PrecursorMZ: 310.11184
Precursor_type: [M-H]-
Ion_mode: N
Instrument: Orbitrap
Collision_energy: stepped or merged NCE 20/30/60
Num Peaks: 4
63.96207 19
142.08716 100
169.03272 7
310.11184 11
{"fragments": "169.03272 C8H9O2S-; 142.08716 C7H12NO2-; 63.96207 O2S-", "formula": "C15H21NO4S", "groups": "carboxylic acid, sulfonamide, benzene ring, pyrrolidine", "smiles": "CCC1(C(=O)O)CCCN1S(=O)(=O)Cc1cccc(C)c1"}
